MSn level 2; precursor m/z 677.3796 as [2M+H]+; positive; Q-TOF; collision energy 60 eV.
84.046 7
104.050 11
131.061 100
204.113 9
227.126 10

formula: C18H22N6O
fragments: 204.113 C11H14N3O+; 131.061 C8H7N2+; 104.050 C7H6N+; 84.046 C4H6NO+
smiles: CCn1nccc1C1NC(=O)CCC1NCc1cnn2ccccc12
